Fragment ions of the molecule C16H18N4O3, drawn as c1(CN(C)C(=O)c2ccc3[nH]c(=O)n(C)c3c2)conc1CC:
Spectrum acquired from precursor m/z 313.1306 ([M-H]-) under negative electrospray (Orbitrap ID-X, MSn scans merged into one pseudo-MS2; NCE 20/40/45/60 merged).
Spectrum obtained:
major (over 30%) | 313.131 202.062 186.067 187.039
moderate (5 to 30%) | 147.056 132.033 172.052 204.078 157.028 146.049 186.031 159.044 84.045
minor (up to 5%) | 202.099 158.036 149.036 230.093 129.033 71.014 41.998
